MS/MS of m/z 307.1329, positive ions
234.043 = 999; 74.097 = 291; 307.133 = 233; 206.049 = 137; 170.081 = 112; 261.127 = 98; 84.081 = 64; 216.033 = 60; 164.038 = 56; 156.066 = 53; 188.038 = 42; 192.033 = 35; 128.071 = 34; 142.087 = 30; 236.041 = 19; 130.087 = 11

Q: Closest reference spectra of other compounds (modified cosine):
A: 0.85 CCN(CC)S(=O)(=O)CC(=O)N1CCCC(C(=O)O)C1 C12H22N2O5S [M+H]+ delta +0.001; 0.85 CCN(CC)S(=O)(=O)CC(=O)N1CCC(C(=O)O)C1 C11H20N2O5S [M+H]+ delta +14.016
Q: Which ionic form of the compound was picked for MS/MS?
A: [M+H]+
Q: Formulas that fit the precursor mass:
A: C20H18O3 (+0.1 ppm), C12H22N2O5S (+2.2 ppm), C17H19FO4 (-3.6 ppm), C9H20F2N2O7 (+5.8 ppm); 41 CHNOPSFCl formulas within 10 ppm
Q: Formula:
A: C12H22N2O5S
Q: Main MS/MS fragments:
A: 234.043 C8H12NO5S+; 206.049 C7H12NO4S+; 74.097 C4H12N+
Q: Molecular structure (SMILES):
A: CCN(CC)S(=O)(=O)CC(=O)N1CCC(C)(C(=O)O)C1
Q: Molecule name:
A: 1-[2-(diethylsulfamoyl)acetyl]-3-methylpyrrolidine-3-carboxylic acid
Q: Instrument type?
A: Bruker timsTOF Pro 2
Q: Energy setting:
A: 20 eV
Q: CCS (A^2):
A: 168.8
